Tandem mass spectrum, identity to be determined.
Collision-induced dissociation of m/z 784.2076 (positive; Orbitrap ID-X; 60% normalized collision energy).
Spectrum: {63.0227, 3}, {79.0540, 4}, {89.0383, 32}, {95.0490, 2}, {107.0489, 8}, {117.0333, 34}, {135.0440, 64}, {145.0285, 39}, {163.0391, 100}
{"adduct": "[M+NH4]+", "precursor_ion": "C37H38NO18+", "fragments": "163.0391 C9H7O3+; 145.0285 C9H5O2+; 135.0440 C8H7O2+; 117.0333 C8H5O+; 107.0489 C7H7O+; 89.0383 C7H5+; 63.0227 C5H3+", "formula": "C37H34O18", "smiles": "CC(C)C(=O)OC(C(=O)O)C(OC(=O)C=Cc1ccc(O)c(O)c1)C(OC(=O)C=Cc1ccc(O)c(O)c1)C(OC(=O)C=Cc1ccc(O)c(O)c1)C(=O)O"}
